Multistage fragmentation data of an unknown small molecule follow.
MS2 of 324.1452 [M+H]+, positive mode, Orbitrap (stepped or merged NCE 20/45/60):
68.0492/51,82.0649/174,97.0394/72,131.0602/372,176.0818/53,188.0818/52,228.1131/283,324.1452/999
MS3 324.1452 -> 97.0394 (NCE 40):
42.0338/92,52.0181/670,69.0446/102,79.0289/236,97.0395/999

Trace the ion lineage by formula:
C17H18N5O2+ -(C13H13N3O)-> C4H5N2O+
formula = C17H17N5O2
smiles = O=C(Cn1cnc2ccccc21)N1CCC(Oc2cnccn2)C1
